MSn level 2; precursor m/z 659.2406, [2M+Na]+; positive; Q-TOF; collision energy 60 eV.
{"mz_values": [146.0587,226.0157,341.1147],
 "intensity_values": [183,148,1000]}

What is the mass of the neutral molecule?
318.1249
Give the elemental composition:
C13H22N2O5S
Precursor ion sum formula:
C26H44N4NaO10S2+
Which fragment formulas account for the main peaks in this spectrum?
226.0157 C9H8NO4S+, 146.0587 C7H9NNaO+
Functional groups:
carboxylic acid, sulfonamide, morpholine, pyrrolidine
What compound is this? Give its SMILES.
CC1(C)CN(S(=O)(=O)N2C3CCC2C(C(=O)O)C3)CCO1
